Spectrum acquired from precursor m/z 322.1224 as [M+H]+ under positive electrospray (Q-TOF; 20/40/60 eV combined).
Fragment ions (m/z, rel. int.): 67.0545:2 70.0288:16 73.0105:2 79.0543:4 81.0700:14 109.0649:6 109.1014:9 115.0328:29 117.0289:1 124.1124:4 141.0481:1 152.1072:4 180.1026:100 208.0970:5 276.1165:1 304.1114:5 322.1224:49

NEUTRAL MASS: 321.1147
FRAGMENTS: 180.1026 C10H14NO2+; 115.0328 C4H7N2S+; 109.0649 C7H9O+; 81.0700 C6H9+; 70.0288 C3H4NO+
FORMULA: C15H19N3O3S
GROUPS: amide, imide, thiazole
SMILES: Cc1cnc(NC(=O)C(C)N2C(=O)C3CCCCC3C2=O)s1
